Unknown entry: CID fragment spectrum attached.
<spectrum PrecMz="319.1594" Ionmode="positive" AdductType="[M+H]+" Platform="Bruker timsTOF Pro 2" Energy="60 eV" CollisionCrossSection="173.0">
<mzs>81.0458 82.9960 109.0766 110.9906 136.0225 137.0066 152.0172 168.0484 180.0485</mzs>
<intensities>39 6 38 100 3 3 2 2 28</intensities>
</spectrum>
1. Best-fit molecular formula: C16H22N4OS
2. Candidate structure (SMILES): CCn1ccnc1CN1CCCN(C(=O)c2ccsc2)CC1
